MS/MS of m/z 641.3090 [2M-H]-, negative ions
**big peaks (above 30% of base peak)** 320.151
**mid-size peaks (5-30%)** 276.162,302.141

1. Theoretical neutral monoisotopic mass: 321.1576
2. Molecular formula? C17H23NO5
3. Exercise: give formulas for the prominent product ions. 320.151 C17H22NO5-; 302.141 C17H20NO4-; 276.162 C16H22NO3-
4. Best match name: 4-{[(3,4-dihydro-2H-1,5-benzodioxepin-7-yl)methyl]carbamoyl}-3,3-dimethylbutanoic acid
5. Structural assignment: CC(C)(CC(=O)O)CC(=O)NCc1ccc2c(c1)OCCCO2
6. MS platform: Bruker timsTOF Pro 2
7. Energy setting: 40 eV
8. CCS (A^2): 243.0
